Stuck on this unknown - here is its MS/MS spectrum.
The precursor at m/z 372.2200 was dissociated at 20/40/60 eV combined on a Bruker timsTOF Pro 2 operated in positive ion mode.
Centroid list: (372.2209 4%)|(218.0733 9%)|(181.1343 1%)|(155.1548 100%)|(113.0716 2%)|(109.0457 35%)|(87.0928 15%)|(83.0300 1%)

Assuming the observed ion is [M+H]+, M is 372.2200 - 1.0073 = 371.2127 Da.
Accurate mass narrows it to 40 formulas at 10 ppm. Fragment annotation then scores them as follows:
C17H27F2N5O2 -1.5 ppm, 94%
C20H26FN5O +1.6 ppm, 100%
C18H31FN3O2P -2.9 ppm, 94%
C19H31ClFN3O -3.4 ppm, 94%
C17H30FN5OS -7.5 ppm, 94%
Fragment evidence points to C20H26FN5O; deviation +1.6 ppm, 10 rings plus double bonds.
Formulas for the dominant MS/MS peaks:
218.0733 C11H9FN3O+, loss of C9H18N2
155.1548 C9H19N2+, loss of C11H8FN3O
109.0457 C7H6F+, loss of C13H21N5O; fluorobenzyl
87.0928 C4H11N2+, loss of C16H16FN3O
Give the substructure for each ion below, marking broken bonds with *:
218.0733 *C(=O)Nc1ccnn1Cc1ccccc1F
155.1548 *N1CCN(C2CCCC2)CC1
109.0457 *Cc1ccccc1F
87.0928 *N1CCN(*)CC1
Hence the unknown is C(c1ccccc1F)n1nccc1NC(=O)N1CCN(C2CCCC2)CC1, corresponding to C20H26FN5O.
